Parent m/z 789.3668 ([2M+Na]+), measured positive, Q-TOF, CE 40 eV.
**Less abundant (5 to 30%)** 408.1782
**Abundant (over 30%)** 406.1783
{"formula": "C18H29N3O4S"}
